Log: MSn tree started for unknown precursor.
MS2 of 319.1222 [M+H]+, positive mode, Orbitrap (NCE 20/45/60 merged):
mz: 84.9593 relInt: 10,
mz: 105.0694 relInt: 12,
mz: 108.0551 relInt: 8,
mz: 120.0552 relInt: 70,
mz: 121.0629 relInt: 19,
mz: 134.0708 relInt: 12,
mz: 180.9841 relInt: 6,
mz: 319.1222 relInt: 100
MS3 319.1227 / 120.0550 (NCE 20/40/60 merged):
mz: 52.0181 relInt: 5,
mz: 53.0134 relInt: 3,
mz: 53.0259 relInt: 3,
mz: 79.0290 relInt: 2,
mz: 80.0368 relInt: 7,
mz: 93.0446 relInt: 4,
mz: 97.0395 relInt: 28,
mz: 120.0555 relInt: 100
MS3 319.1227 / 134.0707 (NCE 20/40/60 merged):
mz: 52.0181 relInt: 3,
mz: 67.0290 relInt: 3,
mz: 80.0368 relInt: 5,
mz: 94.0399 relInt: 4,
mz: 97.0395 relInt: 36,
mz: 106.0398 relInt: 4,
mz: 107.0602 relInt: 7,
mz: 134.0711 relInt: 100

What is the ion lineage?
C15H19N4O2S+, minus C9H13NO2S gives C6H6N3+
C15H19N4O2S+, minus C8H11NO2S gives C7H8N3+
Q: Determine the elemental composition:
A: C15H18N4O2S
Q: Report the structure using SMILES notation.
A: O=S(=O)(c1cc(C)ccc1C)N1CC(Nc2ncccn2)C1
